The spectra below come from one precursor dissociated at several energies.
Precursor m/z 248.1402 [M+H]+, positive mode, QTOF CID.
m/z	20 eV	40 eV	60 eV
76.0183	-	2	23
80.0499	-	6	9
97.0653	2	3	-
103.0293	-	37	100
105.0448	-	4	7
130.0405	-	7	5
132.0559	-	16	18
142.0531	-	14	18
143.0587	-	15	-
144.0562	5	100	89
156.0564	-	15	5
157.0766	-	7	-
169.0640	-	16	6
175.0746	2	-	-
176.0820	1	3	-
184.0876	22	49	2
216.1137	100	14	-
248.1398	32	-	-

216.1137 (C12H14N3O+) rules the low-energy spectrum, and 103.0293 (C6H3N2+) rules the high-energy one.
Question: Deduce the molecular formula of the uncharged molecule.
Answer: C13H17N3O2
Question: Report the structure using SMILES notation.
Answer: COCC1CC(OC)CN1c1cc(C#N)ccn1
Question: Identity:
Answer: 2-[(2S,4S)-4-methoxy-2-(methoxymethyl)pyrrolidin-1-yl]pyridine-4-carbonitrile
